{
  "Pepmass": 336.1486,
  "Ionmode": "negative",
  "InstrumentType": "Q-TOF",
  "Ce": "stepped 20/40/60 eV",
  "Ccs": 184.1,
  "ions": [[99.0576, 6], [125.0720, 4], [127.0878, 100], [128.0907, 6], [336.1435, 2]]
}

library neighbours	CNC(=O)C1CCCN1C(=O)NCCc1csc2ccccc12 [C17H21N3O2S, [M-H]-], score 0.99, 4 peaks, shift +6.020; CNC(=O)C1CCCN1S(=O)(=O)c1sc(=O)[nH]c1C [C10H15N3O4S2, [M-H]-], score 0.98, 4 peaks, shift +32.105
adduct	[M-H]-
formula	C17H24ClN3O2
precursor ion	C17H23ClN3O2-
fragments	127.0878 C6H11N2O-, 125.0720 C6H9N2O-, 99.0576 C4H7N2O-
rdbe	7
groups	amide, urea, benzene ring, pyrrolidine, aryl chloride
smiles	CNC(=O)C1CCCN1C(=O)NCC(C)(C)c1cccc(Cl)c1
